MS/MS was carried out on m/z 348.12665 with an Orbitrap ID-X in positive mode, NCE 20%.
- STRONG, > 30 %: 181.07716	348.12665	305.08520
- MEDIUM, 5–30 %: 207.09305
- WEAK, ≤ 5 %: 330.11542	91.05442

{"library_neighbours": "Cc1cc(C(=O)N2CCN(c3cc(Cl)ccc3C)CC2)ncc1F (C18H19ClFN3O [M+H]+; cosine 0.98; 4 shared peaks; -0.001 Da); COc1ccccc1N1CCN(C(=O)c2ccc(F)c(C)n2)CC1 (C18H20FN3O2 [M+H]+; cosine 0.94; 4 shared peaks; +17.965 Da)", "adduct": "[M+H]+", "formula": "C19H17N5S", "precursor_ion": "C19H18N5S+", "smiles": "Cc1nc2nc(-c3ccccc3)nn2c(Sc2ccccc2N)c1C", "name": "2-({5,6-DIMETHYL-2-PHENYL-[1,2,4]TRIAZOLO[1,5-A]PYRIMIDIN-7-YL}SULFANYL)ANILINE"}
